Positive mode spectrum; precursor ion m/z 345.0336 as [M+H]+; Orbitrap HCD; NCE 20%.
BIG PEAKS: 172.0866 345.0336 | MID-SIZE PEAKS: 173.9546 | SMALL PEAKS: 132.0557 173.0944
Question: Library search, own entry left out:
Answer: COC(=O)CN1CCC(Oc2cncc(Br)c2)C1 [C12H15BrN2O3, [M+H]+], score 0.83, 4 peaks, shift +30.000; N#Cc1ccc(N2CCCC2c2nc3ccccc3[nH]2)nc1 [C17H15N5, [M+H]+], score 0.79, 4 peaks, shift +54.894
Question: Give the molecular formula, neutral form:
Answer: C15H13BrN4O
Question: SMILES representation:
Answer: C1CC(Oc2ccncc2Br)CN1c1ccnc(C#N)c1
